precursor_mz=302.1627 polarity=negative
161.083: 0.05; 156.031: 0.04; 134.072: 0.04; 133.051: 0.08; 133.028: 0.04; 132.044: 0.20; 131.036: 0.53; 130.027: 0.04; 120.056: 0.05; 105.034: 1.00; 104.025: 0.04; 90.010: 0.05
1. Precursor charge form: [M-H]-
2. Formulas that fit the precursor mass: C15H21N5O2 (+1.5 ppm), C10H22ClN9 (+4.3 ppm), C14H25NO6 (+5.9 ppm); 14 CHNOPSFCl formulas within 10 ppm
3. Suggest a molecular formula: C15H21N5O2
4. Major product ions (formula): 161.083 C8H9N4-, 156.031 C7H2N5-, 134.072 C7H8N3-, 133.051 C6H5N4-, 131.036 C6H3N4-, 120.056 C6H6N3-, 104.025 C5H2N3-, 90.010 C4N3-
5. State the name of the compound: N-(5,5-dimethyloxolan-3-yl)-1'-ethyl-1H,1'H-[3,4'-bipyrazole]-4-carboxamide
6. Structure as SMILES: CCn1cc(-c2n[nH]cc2C(=O)NC2COC(C)(C)C2)cn1
7. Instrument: Bruker timsTOF Pro 2
8. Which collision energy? 60 eV
9. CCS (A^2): 183.2
